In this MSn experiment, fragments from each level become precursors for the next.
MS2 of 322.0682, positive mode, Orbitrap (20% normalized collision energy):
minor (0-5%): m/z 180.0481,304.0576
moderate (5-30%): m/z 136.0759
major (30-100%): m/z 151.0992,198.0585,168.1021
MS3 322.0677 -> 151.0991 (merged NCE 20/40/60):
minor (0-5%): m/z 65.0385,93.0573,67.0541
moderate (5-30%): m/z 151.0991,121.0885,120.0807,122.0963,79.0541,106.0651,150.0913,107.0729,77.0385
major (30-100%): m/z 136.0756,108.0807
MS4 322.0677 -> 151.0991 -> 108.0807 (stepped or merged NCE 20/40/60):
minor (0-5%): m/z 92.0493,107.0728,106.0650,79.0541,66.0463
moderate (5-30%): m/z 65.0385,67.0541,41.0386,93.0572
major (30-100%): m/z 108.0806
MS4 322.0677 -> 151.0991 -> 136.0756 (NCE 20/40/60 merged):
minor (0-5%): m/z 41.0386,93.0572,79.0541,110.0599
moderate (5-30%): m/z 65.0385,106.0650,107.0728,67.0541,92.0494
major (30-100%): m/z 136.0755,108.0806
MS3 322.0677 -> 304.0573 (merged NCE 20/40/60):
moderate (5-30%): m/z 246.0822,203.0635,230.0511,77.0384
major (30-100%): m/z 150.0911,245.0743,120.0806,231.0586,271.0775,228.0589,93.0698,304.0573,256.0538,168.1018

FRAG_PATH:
C14H16N3O2S2+ -(C5H3N2OS2)-> C9H13NO+ -(C2H3O)-> C7H10N+
C14H16N3O2S2+ -(C5H3N2OS2)-> C9H13NO+ -(CH3)-> C8H10NO+
C14H16N3O2S2+ -(H2O)-> C14H14N3OS2+
{"adduct": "[M+H]+", "formula": "C14H15N3O2S2", "smiles": "COc1c(C)cnc(C[S+]([O-])c2nc3sccc3[nH]2)c1C"}
